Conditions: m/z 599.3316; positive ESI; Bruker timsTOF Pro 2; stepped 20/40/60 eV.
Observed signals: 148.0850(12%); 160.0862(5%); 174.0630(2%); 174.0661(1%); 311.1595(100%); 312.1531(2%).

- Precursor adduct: [2M+Na]+
- Neutral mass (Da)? 288.1699
- Report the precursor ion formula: C28H40N12NaO2+
- Calculated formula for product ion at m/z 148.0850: C6H11N3Na+
- Write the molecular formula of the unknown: C14H20N6O
- Compound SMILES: CC1CC1c1cc(NC(=O)Nc2ccn(C(C)C)n2)[nH]n1
